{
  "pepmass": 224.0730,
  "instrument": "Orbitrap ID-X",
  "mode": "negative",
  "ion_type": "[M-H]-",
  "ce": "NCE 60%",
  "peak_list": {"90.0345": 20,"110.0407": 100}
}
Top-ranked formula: C11H12FNO3
Connectivity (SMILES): CC(C)C(=O)Nc1cccc(F)c1C(=O)O
